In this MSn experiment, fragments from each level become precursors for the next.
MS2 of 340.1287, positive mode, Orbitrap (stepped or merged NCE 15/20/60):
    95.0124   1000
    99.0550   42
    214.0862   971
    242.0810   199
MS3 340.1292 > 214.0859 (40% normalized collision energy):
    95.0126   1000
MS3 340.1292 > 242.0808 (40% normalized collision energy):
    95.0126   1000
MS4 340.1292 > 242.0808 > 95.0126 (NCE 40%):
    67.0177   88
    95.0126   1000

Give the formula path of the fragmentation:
C18H18N3O4+ -(C5H6N2O2)-> C13H12NO2+
C18H18N3O4+ -(C4H6N2O)-> C14H12NO3+ -(C9H9NO)-> C5H3O2+
Give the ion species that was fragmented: [M+H]+. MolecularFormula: C18H17N3O4. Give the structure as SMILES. Cc1cc(NC(=O)C(Cc2ccccc2)NC(=O)c2ccco2)no1.
